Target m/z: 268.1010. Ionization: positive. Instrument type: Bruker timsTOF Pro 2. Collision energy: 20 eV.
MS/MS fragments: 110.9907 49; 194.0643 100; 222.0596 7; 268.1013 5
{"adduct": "[M+H]+", "neutral_mass": "267.0929", "precursor_ion": "C13H18NO3S+", "fragments": "222.0596 C11H12NO2S+, 194.0643 C10H12NOS+, 110.9907 C5H3OS+", "neutral_losses": "C2H6O (ethanol) to 222.0596, C3H6O2 (C3H6O2 (methyl acetate or propionic acid)) to 194.0643", "formula": "C13H17NO3S", "rdbe": "6", "groups": "ester, amide, pyrrolidine, thiophene", "smiles": "CCOC(=O)C1(C)CCCN1C(=O)c1cccs1"}
